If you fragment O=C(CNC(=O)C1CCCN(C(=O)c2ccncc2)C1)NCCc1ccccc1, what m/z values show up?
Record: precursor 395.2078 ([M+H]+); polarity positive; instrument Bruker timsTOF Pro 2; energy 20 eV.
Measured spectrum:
105.071|3 106.029|4 122.097|8 189.103|6 217.098|60 246.124|16 274.119|100 395.208|89
Collision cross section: 189.6
